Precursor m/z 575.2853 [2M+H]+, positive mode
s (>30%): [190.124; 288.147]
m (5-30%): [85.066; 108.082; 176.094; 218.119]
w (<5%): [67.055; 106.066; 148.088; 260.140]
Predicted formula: C14H17N5O2. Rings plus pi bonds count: 9. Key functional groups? amide, benzene ring. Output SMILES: CC1CCC(C(=O)Nc2cccc(Cc3nn[nH]n3)c2)O1. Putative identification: rac-(2R,5R)-5-methyl-N-{3-[(2H-1,2,3,4-tetrazol-5-yl)methyl]phenyl}oxolane-2-carboxamide. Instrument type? Bruker timsTOF Pro 2. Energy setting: 20/40/60 eV combined. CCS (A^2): 291.0.
